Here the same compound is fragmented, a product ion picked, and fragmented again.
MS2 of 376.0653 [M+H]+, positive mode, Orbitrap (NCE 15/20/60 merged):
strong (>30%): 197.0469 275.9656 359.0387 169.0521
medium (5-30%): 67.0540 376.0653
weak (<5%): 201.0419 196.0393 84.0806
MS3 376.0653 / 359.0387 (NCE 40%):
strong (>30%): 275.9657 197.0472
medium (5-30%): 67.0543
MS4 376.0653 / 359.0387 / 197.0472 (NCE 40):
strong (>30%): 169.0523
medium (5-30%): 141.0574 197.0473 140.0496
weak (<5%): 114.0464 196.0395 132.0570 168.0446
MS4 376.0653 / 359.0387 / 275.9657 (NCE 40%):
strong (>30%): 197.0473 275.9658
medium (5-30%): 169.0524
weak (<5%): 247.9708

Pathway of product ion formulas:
C17H19BrN3O2+, minus H3N gives C17H16BrN2O2+, minus C5H9BrN gives C12H7NO2+
C17H19BrN3O2+, minus H3N gives C17H16BrN2O2+, minus C5H9N gives C12H7BrNO2+
formula	C17H18BrN3O2
smiles	NC(CNC(=O)c1cccnc1Oc1ccc(Br)cc1)C1CC1
